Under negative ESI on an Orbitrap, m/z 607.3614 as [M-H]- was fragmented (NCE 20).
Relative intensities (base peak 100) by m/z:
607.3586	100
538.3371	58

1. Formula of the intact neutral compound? C33H48N6O5
2. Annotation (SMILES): CCC(C)C(NC(=O)C(CC1CCCCC1)NC(=O)c1ccno1)C(=O)NCc1cccc(C(=O)N2CCC(CN)CC2)c1
